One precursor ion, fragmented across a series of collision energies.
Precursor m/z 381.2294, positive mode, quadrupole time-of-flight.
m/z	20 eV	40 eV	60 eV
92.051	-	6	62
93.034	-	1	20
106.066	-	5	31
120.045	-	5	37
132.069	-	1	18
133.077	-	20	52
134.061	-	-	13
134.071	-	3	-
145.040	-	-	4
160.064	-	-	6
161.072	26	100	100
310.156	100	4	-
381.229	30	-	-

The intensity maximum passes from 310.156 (C18H20N3O2+) at low energy to 161.072 (C9H9N2O+) at high energy.
Adduct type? [M+H]+. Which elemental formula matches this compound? C22H28N4O2. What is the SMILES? COc1ccccc1C(CNC(=O)c1cnc(C)nc1C1CC1)N1CCCC1.
